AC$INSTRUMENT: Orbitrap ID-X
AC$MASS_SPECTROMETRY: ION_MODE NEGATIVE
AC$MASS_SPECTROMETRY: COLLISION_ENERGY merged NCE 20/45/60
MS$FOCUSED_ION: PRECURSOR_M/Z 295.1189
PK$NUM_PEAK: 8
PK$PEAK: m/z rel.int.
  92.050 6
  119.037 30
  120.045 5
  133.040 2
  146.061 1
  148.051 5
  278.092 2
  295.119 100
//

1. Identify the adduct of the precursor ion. [M-H]-
2. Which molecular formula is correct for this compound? C16H16N4O2
3. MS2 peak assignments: 148.051 C7H6N3O-; 120.045 C7H6NO-; 92.050 C6H6N-
4. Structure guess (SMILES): Cc1cc(N=Nc2ccc3c(c2)CCC(=O)N3)c(N)cc1O
